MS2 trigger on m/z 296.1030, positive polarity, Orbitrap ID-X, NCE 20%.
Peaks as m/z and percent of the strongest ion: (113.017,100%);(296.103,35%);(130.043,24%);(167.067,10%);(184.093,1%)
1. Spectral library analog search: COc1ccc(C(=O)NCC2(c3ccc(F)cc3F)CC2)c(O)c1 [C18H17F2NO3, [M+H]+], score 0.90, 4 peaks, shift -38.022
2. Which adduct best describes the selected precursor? [M+H]+
3. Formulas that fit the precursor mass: C8H14F5N3O3 (+0.6 ppm), C14H15F2N3S (+0.8 ppm), C8H17N5O5S (+2.3 ppm), C11H16F3N3OS (-3.0 ppm); 18 CHNOPSFCl formulas within 5 ppm
4. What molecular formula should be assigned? C14H15F2N3S
5. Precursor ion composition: C14H16F2N3S+
6. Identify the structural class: Benzenoids > Tetralins
7. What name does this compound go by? Nepicastat
8. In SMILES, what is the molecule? NCc1c[nH]c(=S)n1C1CCc2c(F)cc(F)cc2C1
